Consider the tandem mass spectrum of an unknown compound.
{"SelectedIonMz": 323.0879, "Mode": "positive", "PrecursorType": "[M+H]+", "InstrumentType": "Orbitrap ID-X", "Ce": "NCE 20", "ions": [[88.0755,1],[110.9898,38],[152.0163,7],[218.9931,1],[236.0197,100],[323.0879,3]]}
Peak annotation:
236.0197 C11H10NOS2+, 152.0163 C7H6NOS+, 110.9898 C5H3OS+
Give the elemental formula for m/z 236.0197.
C11H10NOS2+
Observed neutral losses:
C4H9NO (morpholine) to 236.0197
Give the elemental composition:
C15H18N2O2S2
Structural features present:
amide, tertiary amine, morpholine, thiophene
Give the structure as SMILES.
c1ccc(C(CNC(=O)c2cccs2)N2CCOCC2)s1
